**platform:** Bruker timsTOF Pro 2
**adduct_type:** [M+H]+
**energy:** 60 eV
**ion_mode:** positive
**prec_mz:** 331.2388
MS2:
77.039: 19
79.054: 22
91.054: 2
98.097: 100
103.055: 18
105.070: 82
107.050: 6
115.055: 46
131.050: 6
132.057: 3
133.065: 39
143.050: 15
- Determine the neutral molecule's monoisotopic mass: 330.2307
- Proposed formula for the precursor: C20H31N2O2+
- What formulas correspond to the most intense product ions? 143.050 C10H7O+, 133.065 C9H9O+, 115.055 C9H7+, 105.070 C8H9+, 103.055 C8H7+, 98.097 C6H12N+, 79.054 C6H7+, 77.039 C6H5+
- What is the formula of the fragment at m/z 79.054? C6H7+
- Neutral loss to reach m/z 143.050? C10H24N2O
- Diagnostic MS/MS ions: 91.054 = benzyl/tropylium; 77.039 = phenyl
- Give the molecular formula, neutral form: C20H30N2O2
- Calculate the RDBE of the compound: 7
- Notes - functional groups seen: amide, phenol, tertiary amine, benzene ring, piperidine
- SMILES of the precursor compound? CCN(CC)CC1CCN(C(=O)C2CC2c2cccc(O)c2)CC1
- Putative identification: rac-3-[(1R,2R)-2-{4-[(diethylamino)methyl]piperidine-1-carbonyl}cyclopropyl]phenol
